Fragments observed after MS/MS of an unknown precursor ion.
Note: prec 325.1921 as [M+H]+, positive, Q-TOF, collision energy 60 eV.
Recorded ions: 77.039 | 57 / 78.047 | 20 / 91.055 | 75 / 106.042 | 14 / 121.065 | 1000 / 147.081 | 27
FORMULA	C20H24N2O2
SMILES	COc1ccc(C2(C(=O)NCc3ccccn3)CCCCC2)cc1
